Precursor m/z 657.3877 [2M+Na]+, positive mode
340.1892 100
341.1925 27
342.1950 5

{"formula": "C19H27NO3", "fragments": "340.1892 C19H27NNaO3+", "instrument": "Bruker timsTOF Pro 2", "collision_energy": "40 eV", "ccs": "256.2"}
